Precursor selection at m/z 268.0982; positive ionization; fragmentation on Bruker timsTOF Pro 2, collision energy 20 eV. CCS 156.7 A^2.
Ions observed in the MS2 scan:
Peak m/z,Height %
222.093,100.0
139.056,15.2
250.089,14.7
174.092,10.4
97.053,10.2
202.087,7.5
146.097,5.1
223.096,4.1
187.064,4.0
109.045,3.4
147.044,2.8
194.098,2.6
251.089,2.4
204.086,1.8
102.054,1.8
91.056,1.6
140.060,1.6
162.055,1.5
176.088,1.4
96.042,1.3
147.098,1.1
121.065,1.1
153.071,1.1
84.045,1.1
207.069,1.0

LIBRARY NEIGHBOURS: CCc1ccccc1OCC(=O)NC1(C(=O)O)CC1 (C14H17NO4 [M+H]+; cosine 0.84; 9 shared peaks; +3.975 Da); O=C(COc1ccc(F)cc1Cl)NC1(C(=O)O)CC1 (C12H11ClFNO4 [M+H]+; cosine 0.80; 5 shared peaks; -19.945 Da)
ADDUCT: [M+H]+
NEUTRAL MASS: 267.0907
FORMULA: C13H14FNO4
SMILES: Cc1ccc(F)c(OCC(=O)NC2(C(=O)O)CC2)c1
